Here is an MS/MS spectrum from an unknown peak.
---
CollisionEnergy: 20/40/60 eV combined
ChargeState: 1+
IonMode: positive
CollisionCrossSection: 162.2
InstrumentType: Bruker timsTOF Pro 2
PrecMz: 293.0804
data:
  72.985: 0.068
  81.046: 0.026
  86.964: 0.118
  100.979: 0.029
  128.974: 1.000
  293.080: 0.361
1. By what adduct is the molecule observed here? [M+H]+
2. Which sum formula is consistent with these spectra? C13H13ClN4O2
3. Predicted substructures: amide, aniline nitrogen, piperazine, furan, aryl chloride
4. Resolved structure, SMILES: O=C(c1ccoc1Cl)N1CCN(c2cnccn2)CC1
